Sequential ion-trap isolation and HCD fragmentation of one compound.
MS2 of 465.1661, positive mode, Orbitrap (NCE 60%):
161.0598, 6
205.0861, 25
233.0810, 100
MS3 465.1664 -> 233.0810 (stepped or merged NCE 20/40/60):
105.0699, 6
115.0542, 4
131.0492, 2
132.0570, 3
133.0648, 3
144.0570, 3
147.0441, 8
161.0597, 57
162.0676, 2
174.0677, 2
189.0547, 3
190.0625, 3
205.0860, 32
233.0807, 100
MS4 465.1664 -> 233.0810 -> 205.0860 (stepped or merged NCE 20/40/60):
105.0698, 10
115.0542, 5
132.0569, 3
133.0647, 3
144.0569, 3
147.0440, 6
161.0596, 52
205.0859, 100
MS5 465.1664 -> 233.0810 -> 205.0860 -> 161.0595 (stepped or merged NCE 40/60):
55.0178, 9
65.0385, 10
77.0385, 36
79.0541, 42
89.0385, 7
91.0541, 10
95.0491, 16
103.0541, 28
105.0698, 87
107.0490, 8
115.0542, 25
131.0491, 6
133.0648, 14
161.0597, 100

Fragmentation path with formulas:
C25H25N2O7+ -(C12H12N2O3)-> C13H13O4+ -(CO)-> C12H13O3+ -(C2H4O)-> C10H9O2+
- Which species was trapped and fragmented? [M+H]+
- Give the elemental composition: C25H24N2O7
- Assigned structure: COc1cc2oc(=O)c(CC(=O)NC(Cc3c[nH]c4ccccc34)C(=O)O)c(C)c2cc1OC
